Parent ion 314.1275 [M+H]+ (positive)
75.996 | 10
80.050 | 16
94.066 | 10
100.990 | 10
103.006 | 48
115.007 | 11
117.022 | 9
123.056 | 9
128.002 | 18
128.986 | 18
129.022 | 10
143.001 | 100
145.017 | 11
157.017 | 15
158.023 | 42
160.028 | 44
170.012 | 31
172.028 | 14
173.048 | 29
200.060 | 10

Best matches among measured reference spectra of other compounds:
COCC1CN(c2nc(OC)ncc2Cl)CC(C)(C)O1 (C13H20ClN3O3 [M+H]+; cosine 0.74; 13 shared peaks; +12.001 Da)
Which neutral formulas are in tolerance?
C10H21F2N5S2 (-1.3 ppm), C14H20ClN3O3 (+2.9 ppm), C11H24ClN3O3S (-7.9 ppm); 38 CHNOPSFCl formulas within 10 ppm
What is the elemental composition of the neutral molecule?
C14H20ClN3O3
Formula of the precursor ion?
C14H21ClN3O3+
Structure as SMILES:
COc1ncc(Cl)c(N2CC(C)OC3(CCCOC3)C2)n1
Q: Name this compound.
4-(5-chloro-2-methoxypyrimidin-4-yl)-2-methyl-1,8-dioxa-4-azaspiro[5.5]undecane
Instrument:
Bruker timsTOF Pro 2
Energy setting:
60 eV
Collision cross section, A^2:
167.2
